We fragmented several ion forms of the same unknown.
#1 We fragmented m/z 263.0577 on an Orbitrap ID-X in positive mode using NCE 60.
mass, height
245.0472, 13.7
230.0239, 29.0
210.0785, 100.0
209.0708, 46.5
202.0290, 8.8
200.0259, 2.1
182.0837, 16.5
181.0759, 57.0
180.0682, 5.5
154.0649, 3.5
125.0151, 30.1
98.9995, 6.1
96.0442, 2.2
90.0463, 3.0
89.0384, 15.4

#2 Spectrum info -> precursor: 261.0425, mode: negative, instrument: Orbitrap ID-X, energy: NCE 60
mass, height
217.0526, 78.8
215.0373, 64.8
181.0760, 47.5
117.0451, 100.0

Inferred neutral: 262.0504 from 263.0577 as [M+H]+; 262.0498 from 261.0425 as [M-H]-
Formula	C13H11ClN2O2
Fragments	from the [M+H]+ precursor, 230.0239 C12H7ClN2O+, 210.0785 C13H10N2O+, 209.0708 C13H9N2O+, 181.0759 C12H9N2+, 125.0151 C7H6Cl+
Class	Pyridinecarboxylic acids and derivatives
Smiles	Cc1c(Cl)cccc1Nc1ncccc1C(=O)O
Name	Clonixin
